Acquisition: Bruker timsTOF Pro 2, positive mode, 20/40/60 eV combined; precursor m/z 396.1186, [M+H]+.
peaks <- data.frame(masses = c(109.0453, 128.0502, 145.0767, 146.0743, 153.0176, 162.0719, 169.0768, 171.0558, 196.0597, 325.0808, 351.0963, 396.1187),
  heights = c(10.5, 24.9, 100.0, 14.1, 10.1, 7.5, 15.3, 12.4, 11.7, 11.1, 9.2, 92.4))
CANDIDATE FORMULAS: C15H18ClN7O4 (+1.1 ppm), C21H18FN3O2S (+2.4 ppm), C11H25ClF2N5O2PS (-2.5 ppm), C23H16F3NO2 (-5.0 ppm); 164 CHNOPSFCl formulas within 10 ppm
FORMULA: C21H18FN3O2S
PRECURSOR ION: C21H19FN3O2S+
FRAGMENTS: 196.0597 C10H11FNS+; 171.0558 C10H7N2O+; 109.0453 C7H6F+
DIAGNOSTIC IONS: 109.0453 = fluorobenzyl
RDBE: 14
SMILES: O=C(Nc1ccc2ccccc2n1)C1CSC(Cc2ccccc2F)C(=O)N1
